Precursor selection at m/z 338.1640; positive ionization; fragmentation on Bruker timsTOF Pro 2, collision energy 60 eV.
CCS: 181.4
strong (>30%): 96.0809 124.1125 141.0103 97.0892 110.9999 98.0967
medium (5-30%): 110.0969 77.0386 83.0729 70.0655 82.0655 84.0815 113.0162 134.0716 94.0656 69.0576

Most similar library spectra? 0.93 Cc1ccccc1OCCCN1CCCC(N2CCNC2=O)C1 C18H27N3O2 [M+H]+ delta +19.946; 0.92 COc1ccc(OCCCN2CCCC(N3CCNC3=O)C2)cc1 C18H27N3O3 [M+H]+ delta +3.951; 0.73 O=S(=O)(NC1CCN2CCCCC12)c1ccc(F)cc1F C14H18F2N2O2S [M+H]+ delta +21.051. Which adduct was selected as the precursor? [M+H]+. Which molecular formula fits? C17H24ClN3O2. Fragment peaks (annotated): 141.0103 C7H6ClO+, 124.1125 C8H14N+, 96.0809 C6H10N+. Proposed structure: O=C1NCCN1C1CCCN(CCCOc2cccc(Cl)c2)C1.
